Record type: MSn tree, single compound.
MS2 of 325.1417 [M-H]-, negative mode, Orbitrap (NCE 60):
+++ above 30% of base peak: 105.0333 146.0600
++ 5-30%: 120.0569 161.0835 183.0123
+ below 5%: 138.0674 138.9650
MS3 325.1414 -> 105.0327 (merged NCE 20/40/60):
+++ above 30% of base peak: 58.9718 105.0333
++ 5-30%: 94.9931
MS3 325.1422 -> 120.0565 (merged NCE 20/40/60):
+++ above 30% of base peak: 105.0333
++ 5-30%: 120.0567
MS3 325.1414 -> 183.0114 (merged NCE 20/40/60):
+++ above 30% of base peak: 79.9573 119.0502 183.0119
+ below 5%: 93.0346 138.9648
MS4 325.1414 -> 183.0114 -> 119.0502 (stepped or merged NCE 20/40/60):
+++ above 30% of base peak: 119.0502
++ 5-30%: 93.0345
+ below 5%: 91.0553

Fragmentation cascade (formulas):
C16H17N6O2- -(C10H11N3O2)-> C6H6N3-
1. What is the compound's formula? C16H18N6O2
2. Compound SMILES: COc1ncccc1CNC(=O)Nc1cnc2c(c1)c(C)nn2C
